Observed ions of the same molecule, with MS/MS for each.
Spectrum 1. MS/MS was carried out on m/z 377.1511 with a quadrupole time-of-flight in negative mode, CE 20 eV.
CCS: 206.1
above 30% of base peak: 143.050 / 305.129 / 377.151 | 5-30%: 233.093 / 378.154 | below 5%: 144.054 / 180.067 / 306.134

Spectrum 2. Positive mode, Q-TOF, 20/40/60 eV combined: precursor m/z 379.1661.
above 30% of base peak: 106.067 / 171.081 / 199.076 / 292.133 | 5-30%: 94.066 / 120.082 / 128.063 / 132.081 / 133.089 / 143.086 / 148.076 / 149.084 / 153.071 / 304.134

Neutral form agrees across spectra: 378.1584 from 377.1511 as [M-H]-; 378.1588 from 379.1661 as [M+H]+.
From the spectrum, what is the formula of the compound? C22H22N2O4
Which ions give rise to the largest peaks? from the [M-H]- precursor, 305.129 C19H17N2O2-, 233.093 C12H13N2O3-, 143.050 C10H7O-
Assigned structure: COC(=O)NCc1ccc(NC(=O)C(C)Oc2cccc3ccccc23)cc1
